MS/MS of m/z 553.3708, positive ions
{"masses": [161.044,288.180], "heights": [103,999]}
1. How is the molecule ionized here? [2M+Na]+
2. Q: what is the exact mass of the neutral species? 265.1903
3. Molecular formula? C13H23N5O
4. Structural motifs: urea
5. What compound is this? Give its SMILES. CCN(C(=O)NCc1ncn(C)n1)C1CC(C)(C)C1
6. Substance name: 3-(3,3-dimethylcyclobutyl)-3-ethyl-1-[(1-methyl-1H-1,2,4-triazol-3-yl)methyl]urea
7. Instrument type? Bruker timsTOF Pro 2
8. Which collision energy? stepped 20/40/60 eV
9. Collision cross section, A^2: 244.1
